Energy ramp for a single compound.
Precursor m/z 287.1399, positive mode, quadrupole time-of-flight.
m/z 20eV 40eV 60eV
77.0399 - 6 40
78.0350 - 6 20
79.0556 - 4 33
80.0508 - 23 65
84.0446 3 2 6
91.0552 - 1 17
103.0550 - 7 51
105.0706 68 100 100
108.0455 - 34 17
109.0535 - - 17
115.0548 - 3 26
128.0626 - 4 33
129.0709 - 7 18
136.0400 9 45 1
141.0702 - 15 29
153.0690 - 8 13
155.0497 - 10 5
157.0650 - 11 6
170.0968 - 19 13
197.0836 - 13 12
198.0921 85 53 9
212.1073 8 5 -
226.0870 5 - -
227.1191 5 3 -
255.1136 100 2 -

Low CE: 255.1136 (C15H15N2O2+) most intense. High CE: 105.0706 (C8H9+) most intense.
{"adduct": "[M+H]+", "formula": "C16H18N2O3", "smiles": "COCc1cccc(CNC(=O)c2ccn(C)c(=O)c2)c1", "name": "N-{[3-(methoxymethyl)phenyl]methyl}-1-methyl-2-oxo-1,2-dihydropyridine-4-carboxamide"}
